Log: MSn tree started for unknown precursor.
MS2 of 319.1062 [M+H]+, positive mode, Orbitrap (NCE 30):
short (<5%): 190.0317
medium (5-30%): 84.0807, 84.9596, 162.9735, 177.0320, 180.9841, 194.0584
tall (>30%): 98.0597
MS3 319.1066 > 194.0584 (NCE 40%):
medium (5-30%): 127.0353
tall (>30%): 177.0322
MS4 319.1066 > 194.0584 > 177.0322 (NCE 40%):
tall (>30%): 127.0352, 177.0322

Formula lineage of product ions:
C14H15F4N2O2+ -(C6H7NO2)-> C8H8F4N+ -(H3N)-> C8H5F4+
FORMULA: C14H14F4N2O2
SMILES: O=C1CCCC(C(=O)NCc2ccc(F)cc2C(F)(F)F)N1
